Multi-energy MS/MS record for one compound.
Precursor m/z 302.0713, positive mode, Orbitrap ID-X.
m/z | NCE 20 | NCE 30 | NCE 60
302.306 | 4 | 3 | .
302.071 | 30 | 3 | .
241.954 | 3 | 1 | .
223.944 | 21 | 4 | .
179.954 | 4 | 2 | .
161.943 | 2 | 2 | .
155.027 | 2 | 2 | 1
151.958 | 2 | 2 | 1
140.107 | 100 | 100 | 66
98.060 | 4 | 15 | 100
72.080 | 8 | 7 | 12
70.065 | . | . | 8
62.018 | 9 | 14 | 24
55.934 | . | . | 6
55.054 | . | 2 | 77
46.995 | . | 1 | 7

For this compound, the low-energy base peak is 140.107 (C8H14NO+) and the high-energy base peak is 98.060 (C5H8NO+).
ADDUCT: [M+H]+
FRAGMENTS: 140.107 C8H14NO+; 98.060 C5H8NO+; 72.080 C4H10N+; 55.054 C4H7+
FORMULA: C14H17Cl2NO2
SMILES: O=C(CCCOc1ccc(Cl)cc1Cl)N1CCCC1
